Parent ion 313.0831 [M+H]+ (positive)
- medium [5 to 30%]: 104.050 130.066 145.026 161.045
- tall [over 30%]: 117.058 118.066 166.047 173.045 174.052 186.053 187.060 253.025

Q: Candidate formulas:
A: C17H8N6O (-0.4 ppm), C11H15F3N2O3S (+0.9 ppm), C8H13F5N2O5 (+4.4 ppm), C11H21ClN2O2S2 (+8.1 ppm); 71 CHNOPSFCl formulas within 10 ppm
Q: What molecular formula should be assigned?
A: C11H15F3N2O3S
Q: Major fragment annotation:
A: 253.025 C8H8F3N2O2S+; 186.053 C9H7F3N+; 174.052 C8H7F3N+; 166.047 C9H6F2N+; 145.026 C7H4F3+
Q: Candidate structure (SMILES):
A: CCN(CCO)c1ccc(S(N)(=O)=O)c(C(F)(F)F)c1
Q: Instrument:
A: Bruker timsTOF Pro 2
Q: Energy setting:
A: 60 eV
Q: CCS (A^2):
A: 167.9
